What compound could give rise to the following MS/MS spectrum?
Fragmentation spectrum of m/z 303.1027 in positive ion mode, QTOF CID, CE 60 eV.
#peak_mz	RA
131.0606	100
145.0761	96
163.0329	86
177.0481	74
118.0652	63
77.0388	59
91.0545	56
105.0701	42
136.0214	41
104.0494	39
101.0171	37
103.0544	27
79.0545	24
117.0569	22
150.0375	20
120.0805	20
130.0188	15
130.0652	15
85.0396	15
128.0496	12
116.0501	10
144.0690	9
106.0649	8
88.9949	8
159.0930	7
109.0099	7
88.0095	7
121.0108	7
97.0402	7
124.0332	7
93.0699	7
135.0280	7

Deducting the [M+H]+ adduct from the precursor gives 303.1027 - 1.0073 = 302.0954 Da.
Taking C13H14N6OS from the 54 candidates at 10 ppm (+1.5 ppm error, RDBE 10).
Interpreting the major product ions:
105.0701 C8H9+, loss of C5H6N6OS
103.0544 C8H7+, loss of C5H8N6OS
101.0171 C3H5N2S+, loss of C10H10N4O
97.0402 C4H5N2O+, loss of C9H10N4S
93.0699 C7H9+, loss of C6H6N6OS
91.0545 C7H7+, loss of C6H8N6OS
88.0095 C2H4N2S+, loss of C11H11N4O
85.0396 C3H5N2O+, loss of C10H10N4S
77.0388 C6H5+, loss of C7H10N6OS; phenyl
Structural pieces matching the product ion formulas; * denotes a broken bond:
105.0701 *c1cc(C)cc(C)c1
103.0544 *c1cc(C)cc(C)c1
97.0402 *Cc1nnc(C)o1
85.0396 *c1nnc(C)o1
ID: n1nnc(SCc2nnc(C)o2)n1-c1cc(C)cc(C)c1  FORMULA: C13H14N6OS
Positional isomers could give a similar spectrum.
